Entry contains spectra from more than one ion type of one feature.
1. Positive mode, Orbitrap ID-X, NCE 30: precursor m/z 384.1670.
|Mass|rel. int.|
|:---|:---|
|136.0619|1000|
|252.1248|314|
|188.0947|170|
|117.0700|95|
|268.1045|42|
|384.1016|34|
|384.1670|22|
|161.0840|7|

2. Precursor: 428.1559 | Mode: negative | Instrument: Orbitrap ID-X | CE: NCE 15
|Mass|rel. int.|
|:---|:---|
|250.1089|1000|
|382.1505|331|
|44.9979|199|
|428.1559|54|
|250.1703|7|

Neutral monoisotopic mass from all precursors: 383.1597 from 384.1670 as [M+H]+; 383.1577 from 428.1559 as [M+HCOO]-.
Formula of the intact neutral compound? C19H21N5O4
Propose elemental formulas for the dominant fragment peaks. from the [M+HCOO]- precursor, 382.1505 C19H20N5O4-
Annotation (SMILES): OCC1OC(n2cnc3c(NC4CCc5ccccc54)ncnc32)C(O)C1O
